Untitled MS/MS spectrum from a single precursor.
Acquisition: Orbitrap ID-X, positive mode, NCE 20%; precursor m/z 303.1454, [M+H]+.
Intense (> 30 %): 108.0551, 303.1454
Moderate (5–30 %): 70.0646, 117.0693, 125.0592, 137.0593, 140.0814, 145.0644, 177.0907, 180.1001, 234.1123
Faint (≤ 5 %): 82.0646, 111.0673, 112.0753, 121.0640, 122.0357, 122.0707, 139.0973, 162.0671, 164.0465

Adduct [M+H]+ -> M = 303.1454 - 1.0073 = 302.1381 Da
Neutral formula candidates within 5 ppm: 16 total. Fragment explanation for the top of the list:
C15H18N4O3 +0.8 ppm, 100%
C12H19FN4O4 -3.0 ppm, 96%
C10H19ClN8O +3.6 ppm, 83%
C9H19N8O2P +4.2 ppm, 92%
Most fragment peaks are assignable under C15H18N4O3, so it is kept (+0.8 ppm, RDBE 9).
Breaking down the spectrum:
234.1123 C13H16NO3+, loss of C2H3N3
180.1001 C8H12N4O+, loss of C7H7O2
139.0973 C6H11N4+, loss of C9H8O3
137.0593 C8H9O2+, loss of C7H10N4O
125.0592 C7H9O2+, loss of C8H10N4O
108.0551 C5H6N3+, loss of C10H13NO3
70.0646 C4H8N+, loss of C11H11N3O3
Pieces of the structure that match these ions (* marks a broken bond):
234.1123 *CC1CN(C(=O)COc2ccccc2OC)C1
180.1001 *CC(=O)N1CC(Cn2ccnn2)C1
139.0973 *N1CC(Cn2ccnn2)C1
137.0593 *COc1ccccc1OC
Assigned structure COc1ccccc1OCC(=O)N1CC(Cn2ccnn2)C1; molecular formula C15H18N4O3.
